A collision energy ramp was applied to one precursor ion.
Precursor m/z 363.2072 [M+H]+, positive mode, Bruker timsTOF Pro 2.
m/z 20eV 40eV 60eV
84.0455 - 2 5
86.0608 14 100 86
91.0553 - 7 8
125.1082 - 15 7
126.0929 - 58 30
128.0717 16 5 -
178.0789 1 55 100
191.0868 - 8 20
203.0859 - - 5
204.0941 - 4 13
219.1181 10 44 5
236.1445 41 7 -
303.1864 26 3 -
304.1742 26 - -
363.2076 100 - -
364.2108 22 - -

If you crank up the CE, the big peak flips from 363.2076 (C23H27N2O2+) to 178.0789 (C14H10+).
{"formula": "C23H26N2O2", "smiles": "C12c3ccccc3C(CC1CNC(=O)CCCNC(C)=O)c1ccccc12"}
